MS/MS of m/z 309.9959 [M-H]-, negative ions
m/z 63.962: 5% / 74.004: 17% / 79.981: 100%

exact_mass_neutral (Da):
311.0034
Molecular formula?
C11H9N3O4S2
Loss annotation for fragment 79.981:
C11H6N2O2S
What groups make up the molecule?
sulfonamide; furan; thiophene
Q: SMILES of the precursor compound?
o1c(-c2nc(-c3cccs3)no2)cc(S(N)(=O)=O)c1C
MS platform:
Bruker timsTOF Pro 2
CE:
60 eV
CCS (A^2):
173.2
